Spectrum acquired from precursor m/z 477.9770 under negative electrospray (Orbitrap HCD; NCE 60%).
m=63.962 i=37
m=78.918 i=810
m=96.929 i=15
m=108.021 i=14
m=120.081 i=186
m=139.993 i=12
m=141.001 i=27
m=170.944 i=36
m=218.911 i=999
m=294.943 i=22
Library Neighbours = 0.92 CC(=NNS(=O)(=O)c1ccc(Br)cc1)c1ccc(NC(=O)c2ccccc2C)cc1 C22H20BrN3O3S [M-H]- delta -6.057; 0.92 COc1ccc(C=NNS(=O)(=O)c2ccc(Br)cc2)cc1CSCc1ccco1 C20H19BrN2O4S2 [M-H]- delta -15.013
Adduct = [M-H]-
Formula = C20H18BrNO4S2
Fragments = 218.911 C6H4BrO2S-; 120.081 C8H10N-; 78.918 Br-
Diagnostic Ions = 78.918 = bromide
Smiles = Cc1ccc(NS(=O)(=O)c2cccc(S(=O)(=O)c3ccc(Br)cc3)c2)c(C)c1
